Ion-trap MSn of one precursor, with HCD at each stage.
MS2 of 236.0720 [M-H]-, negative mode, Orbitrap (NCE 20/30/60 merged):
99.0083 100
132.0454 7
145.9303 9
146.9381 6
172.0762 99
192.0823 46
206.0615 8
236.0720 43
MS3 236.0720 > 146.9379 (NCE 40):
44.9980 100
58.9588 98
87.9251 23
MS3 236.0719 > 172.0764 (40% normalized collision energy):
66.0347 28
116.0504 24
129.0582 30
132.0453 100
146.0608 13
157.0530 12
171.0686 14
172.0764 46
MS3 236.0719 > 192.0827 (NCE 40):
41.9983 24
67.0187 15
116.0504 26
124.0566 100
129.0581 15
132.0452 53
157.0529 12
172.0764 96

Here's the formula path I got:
C12H11FNO3- -(CHFO2)-> C11H10NO-
C12H11FNO3- -(CO2)-> C11H11FNO-
1. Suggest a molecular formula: C12H12FNO3
2. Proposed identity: 1-(2-fluoro-4-methylphenyl)-5-oxopyrrolidine-3-carboxylic acid
3. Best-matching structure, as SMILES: Cc1ccc(N2CC(C(=O)O)CC2=O)c(F)c1
